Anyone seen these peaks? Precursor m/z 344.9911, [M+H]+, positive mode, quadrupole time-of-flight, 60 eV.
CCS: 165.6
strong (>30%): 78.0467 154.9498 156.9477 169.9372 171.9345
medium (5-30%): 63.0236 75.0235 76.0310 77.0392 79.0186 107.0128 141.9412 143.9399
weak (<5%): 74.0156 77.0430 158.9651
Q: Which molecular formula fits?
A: C12H13BrN2O3S
Q: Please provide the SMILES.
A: c1c(S(=O)(=O)n2nc(C)cc2C)ccc(Br)c1OC
